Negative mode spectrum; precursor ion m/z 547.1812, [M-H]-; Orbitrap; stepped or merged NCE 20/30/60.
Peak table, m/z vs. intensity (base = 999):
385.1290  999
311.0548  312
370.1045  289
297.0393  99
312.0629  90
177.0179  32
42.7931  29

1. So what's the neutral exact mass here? 548.1894
2. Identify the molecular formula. C27H32O12
3. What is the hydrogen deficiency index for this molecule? 12
4. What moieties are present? phenol, alcohol, methoxy, glycoside, benzene ring
5. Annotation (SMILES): COc1ccc(-c2oc3c(CCC(C)(C)O)c(OC4OC(CO)C(O)C(O)C4O)cc(O)c3c(=O)c2O)cc1
6. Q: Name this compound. Maohuoside A
